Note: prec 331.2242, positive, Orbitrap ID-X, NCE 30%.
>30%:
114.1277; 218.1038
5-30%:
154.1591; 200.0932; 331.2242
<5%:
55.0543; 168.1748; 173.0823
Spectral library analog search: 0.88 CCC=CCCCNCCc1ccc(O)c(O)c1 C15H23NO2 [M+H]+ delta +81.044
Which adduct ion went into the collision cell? [M+H]+
Determine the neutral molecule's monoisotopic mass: 330.2168
State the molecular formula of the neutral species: C17H26N6O
Q: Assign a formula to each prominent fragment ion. 218.1038 C10H12N5O+; 200.0932 C10H10N5+; 114.1277 C7H16N+
Molecular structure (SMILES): CC1CC(C)CN(C(C)(C)CNC(=O)c2ncnc3nc[nH]c23)C1
